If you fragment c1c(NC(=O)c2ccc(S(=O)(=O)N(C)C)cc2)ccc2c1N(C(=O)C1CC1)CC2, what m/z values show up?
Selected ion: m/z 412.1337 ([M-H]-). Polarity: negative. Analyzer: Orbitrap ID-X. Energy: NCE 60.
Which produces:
63.9619/0.37
64.9697/0.14
108.0119/1.00
139.9931/0.73
141.0009/0.87
159.0556/0.48
227.0817/0.20
235.0868/0.46
236.0947/0.17
303.1130/0.23
304.1208/0.45
336.1108/0.18
